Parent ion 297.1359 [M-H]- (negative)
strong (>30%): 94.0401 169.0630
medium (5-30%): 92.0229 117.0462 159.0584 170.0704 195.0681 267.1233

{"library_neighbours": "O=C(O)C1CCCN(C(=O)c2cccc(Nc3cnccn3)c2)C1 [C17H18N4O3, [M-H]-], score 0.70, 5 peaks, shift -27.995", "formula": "C16H18N4O2", "name": "N-[(3-methyloxetan-3-yl)methyl]-3-[(pyrimidin-2-yl)amino]benzamide", "smiles": "CC1(CNC(=O)c2cccc(Nc3ncccn3)c2)COC1", "instrument": "Bruker timsTOF Pro 2", "collision_energy": "60 eV", "ccs": "176.0"}
